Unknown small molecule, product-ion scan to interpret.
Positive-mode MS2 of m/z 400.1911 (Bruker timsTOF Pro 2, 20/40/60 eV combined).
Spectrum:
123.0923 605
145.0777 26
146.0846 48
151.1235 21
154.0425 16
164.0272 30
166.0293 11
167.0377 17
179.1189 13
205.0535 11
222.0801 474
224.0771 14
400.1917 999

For [M+H]+ the neutral molecule weighs 400.1911 - 1.0073 = 399.1838.
Taking C21H26ClN5O from the 87 candidates at 10 ppm (+3.1 ppm error, RDBE 11).
So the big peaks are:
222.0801 C11H13ClN3+, loss of C10H14N2O
146.0846 C9H10N2+, loss of C12H17ClN3O
123.0923 C7H11N2+, loss of C14H16ClN3O
Fragments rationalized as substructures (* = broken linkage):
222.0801 *Nc1c(C)c(C)nn1-c1ccc(Cl)cc1
123.0923 *Cc1c(C)nn(C)c1C
Verdict: Cc1nn(-c2ccc(Cl)cc2)c(NC(=O)C(C)Cc2c(C)nn(C)c2C)c1C (formula C21H26ClN5O).
